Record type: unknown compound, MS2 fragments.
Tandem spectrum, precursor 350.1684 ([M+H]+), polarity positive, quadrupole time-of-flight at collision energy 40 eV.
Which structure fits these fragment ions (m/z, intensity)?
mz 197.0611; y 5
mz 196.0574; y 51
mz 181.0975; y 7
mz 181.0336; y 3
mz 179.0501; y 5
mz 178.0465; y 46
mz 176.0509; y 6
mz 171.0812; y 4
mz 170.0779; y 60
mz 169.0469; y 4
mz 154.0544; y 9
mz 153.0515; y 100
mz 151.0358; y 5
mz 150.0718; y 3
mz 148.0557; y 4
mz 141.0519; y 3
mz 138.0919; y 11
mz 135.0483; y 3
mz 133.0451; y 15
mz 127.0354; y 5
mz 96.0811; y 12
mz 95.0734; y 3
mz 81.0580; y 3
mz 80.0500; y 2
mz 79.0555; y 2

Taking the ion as [M+H]+, the neutral mass is 350.1684 - 1.0073 = 349.1611 Da.
50 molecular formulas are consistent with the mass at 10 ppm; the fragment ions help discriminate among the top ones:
C13H19N9O3 +0.1 ppm, 96%
C13H27N5O2S2 +1.5 ppm, 91%
C18H21F2N3O2 +2.7 ppm, 100%
No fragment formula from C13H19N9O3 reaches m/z 148.0557, yet C18H21F2N3O2 explains it as C9H7FN+.
On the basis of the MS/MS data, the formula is C18H21F2N3O2 (+2.7 ppm; 9 rings and double bonds).
Main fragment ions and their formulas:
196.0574 C10H8F2NO+, loss of C8H14N2O
181.0975 C9H13N2O2+, loss of C9H9F2N
178.0465 C10H6F2N+, loss of C8H16N2O2
176.0509 C10H7FNO+, loss of C8H15FN2O
170.0779 C9H10F2N+, loss of C9H12N2O2
153.0515 C9H7F2+, loss of C9H15N3O2
133.0451 C9H6F+, loss of C9H16FN3O2
127.0354 C7H5F2+, loss of C11H17N3O2
96.0811 C6H10N+, loss of C12H12F2N2O2
Solution: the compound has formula C18H21F2N3O2 and SMILES Cc1noc(C)c1CC(C)NC(=O)N1CCc2c(F)ccc(F)c2C1.
